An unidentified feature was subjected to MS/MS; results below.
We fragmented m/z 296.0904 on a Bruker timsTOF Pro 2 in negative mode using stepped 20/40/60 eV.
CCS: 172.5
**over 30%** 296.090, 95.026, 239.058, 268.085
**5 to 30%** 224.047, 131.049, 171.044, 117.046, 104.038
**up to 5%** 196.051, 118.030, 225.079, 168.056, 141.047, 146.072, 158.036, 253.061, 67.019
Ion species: [M-H]-. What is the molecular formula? C13H11N7O2. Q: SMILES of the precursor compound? Cn1nnnc1-c1cccc(NC(=O)c2ccc(=O)[nH]n2)c1.
